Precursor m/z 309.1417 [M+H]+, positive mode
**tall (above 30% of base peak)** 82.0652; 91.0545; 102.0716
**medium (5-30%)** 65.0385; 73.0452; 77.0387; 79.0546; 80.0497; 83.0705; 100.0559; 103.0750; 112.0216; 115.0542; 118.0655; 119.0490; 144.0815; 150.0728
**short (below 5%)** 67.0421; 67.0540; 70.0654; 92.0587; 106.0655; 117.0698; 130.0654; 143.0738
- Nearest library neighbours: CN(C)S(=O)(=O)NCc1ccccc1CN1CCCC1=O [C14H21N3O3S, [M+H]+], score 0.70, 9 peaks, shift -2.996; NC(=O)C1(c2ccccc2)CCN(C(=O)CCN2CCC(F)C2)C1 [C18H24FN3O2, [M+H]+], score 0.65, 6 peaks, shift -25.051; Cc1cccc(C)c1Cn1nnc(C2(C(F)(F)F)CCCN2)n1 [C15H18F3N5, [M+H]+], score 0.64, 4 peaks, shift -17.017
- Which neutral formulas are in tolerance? C7H20F3N6O2P (+2.2 ppm), C16H18F2N2O2 (+2.6 ppm), C10H21ClN6O3 (-6.3 ppm), C18H25ClS (-6.9 ppm), C11H16F4N6 (-9.2 ppm); 32 CHNOPSFCl formulas within 10 ppm
- Molecular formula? C16H18F2N2O2
- Key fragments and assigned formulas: 102.0716 C5H9FN+, 91.0545 C7H7+, 82.0652 C5H8N+
- Any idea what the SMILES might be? FC(F)OC1CCN(Cc2cc(-c3ccc(C)cc3)no2)C1
- Known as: 5-{[(3S)-3-(difluoromethoxy)pyrrolidin-1-yl]methyl}-3-(4-methylphenyl)-1,2-oxazole
- Which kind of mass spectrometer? Bruker timsTOF Pro 2
- Collision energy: 60 eV
- Collision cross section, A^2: 177.9
